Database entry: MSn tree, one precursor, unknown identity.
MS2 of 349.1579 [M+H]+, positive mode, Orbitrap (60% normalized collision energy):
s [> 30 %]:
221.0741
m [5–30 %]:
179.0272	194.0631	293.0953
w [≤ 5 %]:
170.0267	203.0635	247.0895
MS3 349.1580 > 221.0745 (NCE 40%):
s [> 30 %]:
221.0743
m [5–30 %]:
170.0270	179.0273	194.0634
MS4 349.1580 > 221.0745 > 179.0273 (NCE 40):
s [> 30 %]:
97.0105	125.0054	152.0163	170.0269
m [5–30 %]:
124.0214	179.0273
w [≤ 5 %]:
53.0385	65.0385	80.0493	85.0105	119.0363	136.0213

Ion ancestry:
C18H25N2O3S+ -(C7H12O2)-> C11H13N2OS+ -(C3H6)-> C8H7N2OS+
1. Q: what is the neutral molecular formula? C18H24N2O3S
2. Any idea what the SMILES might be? CCCCOC(=O)C(C)n1cnc2sc3c(c2c1=O)CCC(C)C3
3. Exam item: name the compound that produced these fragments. butyl 2-(7-methyl-4-oxo-5,6,7,8-tetrahydro[1]benzothieno[2,3-d]pyrimidin-3(4H)-yl)propanoate
